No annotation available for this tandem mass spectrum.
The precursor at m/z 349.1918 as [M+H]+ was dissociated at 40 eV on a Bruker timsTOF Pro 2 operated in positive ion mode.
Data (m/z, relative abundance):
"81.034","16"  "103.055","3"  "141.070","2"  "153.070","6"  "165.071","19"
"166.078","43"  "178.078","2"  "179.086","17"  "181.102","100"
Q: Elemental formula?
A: C22H24N2O2
Q: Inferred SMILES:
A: CC(NCC(=O)N(C)Cc1ccco1)c1ccc(-c2ccccc2)cc1
